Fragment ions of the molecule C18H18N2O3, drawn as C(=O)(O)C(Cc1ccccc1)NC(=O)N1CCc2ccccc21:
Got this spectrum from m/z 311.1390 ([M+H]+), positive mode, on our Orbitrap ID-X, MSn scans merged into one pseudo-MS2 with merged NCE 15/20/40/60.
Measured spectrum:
# Intermediate (5 to 30%)
248.107	311.139
# Dominant (over 30%)
103.054	120.081	128.049	146.060	173.071	265.133
